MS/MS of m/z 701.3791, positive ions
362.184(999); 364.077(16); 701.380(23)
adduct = [2M+Na]+
formula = C20H25N3O2
fragments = 362.184 C20H25N3NaO2+
instrument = Bruker timsTOF Pro 2
collision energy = 20 eV
ccs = 270.6
